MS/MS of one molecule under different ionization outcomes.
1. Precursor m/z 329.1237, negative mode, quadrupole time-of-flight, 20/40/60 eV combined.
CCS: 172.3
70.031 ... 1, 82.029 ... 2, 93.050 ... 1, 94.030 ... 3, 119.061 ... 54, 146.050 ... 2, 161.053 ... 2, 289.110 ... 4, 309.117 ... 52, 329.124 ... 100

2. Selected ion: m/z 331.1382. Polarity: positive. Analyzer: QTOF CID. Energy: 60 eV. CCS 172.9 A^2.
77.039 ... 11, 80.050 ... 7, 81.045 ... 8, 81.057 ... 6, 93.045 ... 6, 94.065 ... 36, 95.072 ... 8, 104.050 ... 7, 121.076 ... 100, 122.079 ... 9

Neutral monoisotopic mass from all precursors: 330.1310 from 329.1237 as [M-H]-; 330.1309 from 331.1382 as [M+H]+.
{"formula": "C14H17F3N4O2", "fragments": "from the [M+H]+ precursor, 121.076 C7H9N2+, 104.050 C7H6N+, 94.065 C6H8N+, 81.045 C4H5N2+, 80.050 C5H6N+", "smiles": "O=C1CN(C(=O)C2CCCc3[nH]ncc32)CCN1CC(F)(F)F", "name": "4-(4,5,6,7-tetrahydro-1H-indazole-4-carbonyl)-1-(2,2,2-trifluoroethyl)piperazin-2-one"}
